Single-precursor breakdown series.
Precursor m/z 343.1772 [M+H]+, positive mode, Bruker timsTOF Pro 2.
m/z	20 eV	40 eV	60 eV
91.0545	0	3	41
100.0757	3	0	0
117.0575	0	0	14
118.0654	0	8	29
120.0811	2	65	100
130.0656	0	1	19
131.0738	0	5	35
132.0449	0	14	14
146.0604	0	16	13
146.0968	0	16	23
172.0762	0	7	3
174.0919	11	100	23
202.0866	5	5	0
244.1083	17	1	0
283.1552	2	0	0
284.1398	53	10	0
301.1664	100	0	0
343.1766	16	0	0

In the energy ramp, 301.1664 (C16H21N4O2+) starts as the base peak and 120.0811 (C8H10N+) ends as it.
What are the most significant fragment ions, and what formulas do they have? 301.1664 C16H21N4O2+, 284.1398 C16H18N3O2+, 244.1083 C13H14N3O2+, 174.0919 C11H12NO+, 146.0968 C10H12N+, 146.0604 C9H8NO+, 132.0449 C8H6NO+, 131.0738 C9H9N+. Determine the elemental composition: C18H22N4O3. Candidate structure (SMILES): CC(C)(NC(C)=O)c1noc(C2CC(=O)N(c3ccc(C)cc3)C2)n1. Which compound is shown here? N-(2-{5-[1-(4-methylphenyl)-5-oxopyrrolidin-3-yl]-1,2,4-oxadiazol-3-yl}propan-2-yl)acetamide.
